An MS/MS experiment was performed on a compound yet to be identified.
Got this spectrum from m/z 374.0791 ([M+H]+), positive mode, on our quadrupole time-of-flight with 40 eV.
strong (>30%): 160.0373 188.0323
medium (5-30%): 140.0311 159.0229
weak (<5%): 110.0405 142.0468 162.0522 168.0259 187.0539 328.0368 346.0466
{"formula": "C15H14F3N3O3S", "groups": "ester; amide; pyridine; thiazole; trifluoromethyl", "smiles": "CCOC(=O)c1sc(NC(=O)c2ccc(C(F)(F)F)nc2C)nc1C"}
